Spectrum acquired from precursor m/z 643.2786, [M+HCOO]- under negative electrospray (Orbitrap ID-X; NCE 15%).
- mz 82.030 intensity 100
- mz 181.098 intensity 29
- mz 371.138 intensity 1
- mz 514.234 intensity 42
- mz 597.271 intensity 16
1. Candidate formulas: C31H39FN4O7 (+0.2 ppm), C24H44F6N4O2S2 (-1.0 ppm), C32H46ClF2O4P (+2.3 ppm), C17H44FN10O8PS (+3.0 ppm), C39H38N2O4 (-4.6 ppm); 257 CHNOPSFCl formulas within 5 ppm
2. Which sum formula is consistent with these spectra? C31H39FN4O7
3. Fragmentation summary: 597.271 C31H38FN4O7-; 181.098 C9H13N2O2-; 82.030 C4H4NO-
4. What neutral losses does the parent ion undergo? CH2O2 (formic acid from the adduct) to 597.271
5. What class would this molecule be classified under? Organic acids and derivatives > Carboxylic acids and derivatives > Carboxylic acid derivatives
6. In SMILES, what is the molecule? CCOC(=O)C=CC(CC1CCNC1=O)NC(=O)C(CC(=O)C(NC(=O)c1cc(C)on1)C(C)C)Cc1ccc(F)cc1
7. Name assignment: Rupintrivir
